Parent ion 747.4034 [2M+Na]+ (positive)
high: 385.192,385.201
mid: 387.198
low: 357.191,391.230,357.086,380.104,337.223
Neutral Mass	362.2066
Formula	C17H26N6O3
Precursor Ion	C34H52N12NaO6+
Smiles	CC(C)c1noc(C(NC(=O)NCc2cnn(C)c2)C2CCOCC2)n1
Instrument	Bruker timsTOF Pro 2
Collision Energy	20 eV
Ccs	272.0
